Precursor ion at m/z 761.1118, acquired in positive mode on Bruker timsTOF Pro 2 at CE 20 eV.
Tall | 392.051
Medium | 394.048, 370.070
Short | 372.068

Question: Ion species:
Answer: [2M+Na]+
Question: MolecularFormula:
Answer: C18H15N3O2S2
Question: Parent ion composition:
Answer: C36H30N6NaO4S4+
